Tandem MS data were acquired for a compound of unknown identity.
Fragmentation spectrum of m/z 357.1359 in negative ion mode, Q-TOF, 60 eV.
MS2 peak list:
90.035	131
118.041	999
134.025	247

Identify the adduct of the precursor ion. [M-H]-. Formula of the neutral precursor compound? C21H18N4O2. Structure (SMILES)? COc1ccccc1NC(=O)c1ccc(Cn2nnc3ccccc32)cc1.
